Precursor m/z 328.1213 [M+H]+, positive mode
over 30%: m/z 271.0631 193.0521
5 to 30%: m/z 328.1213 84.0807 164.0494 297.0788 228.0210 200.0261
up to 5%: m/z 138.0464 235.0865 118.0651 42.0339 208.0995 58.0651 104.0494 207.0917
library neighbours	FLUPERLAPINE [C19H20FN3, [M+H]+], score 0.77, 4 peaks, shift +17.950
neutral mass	327.1138
candidate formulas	C18H18ClN3O (+0.6 ppm), C8H16ClF2N9O (+1.8 ppm), C16H14FN5O2 (+2.7 ppm); 23 CHNOPSFCl formulas within 5 ppm
formula	C18H18ClN3O
fragments	271.0631 C15H12ClN2O+; 193.0521 C10H10ClN2+; 84.0807 C5H10N+
groups	tertiary amine, benzene ring, piperazine, aryl chloride
name	loxapine
smiles	CN1CCN(C2=Nc3ccccc3Oc3ccc(Cl)cc32)CC1
instrument	Orbitrap ID-X, MSn scans merged into one pseudo-MS2
collision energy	merged NCE 20/30/40/60
